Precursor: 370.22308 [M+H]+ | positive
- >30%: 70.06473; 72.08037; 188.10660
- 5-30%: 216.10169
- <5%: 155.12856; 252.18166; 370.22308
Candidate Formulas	C19H31NO6 (+1.8 ppm), C20H27N5O2 (-1.8 ppm), C17H33F2NO3S (+2.4 ppm), C14H32ClN5O4 (+4.1 ppm); 19 CHNOPSFCl formulas within 5 ppm
Formula	C20H27N5O2
Diagnostic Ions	70.06473 = pyrrolinium (proline/pyrrolidine immonium)
Smiles	CN(C)CCn1ccc(NC(=O)C2CCCN2C(=O)Cc2ccccc2)n1
Instrument	Orbitrap ID-X
Collision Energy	NCE 30%
